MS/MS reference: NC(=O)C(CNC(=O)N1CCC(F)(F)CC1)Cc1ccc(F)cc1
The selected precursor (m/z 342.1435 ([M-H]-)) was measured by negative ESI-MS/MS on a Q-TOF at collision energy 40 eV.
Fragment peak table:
| m/z | rel. int. |
|---|---|
| 95.0294 | 5 |
| 121.0455 | 13 |
| 123.0601 | 2 |
| 148.0553 | 11 |
| 149.0404 | 47 |
| 166.0671 | 100 |
| 221.0765 | 5 |
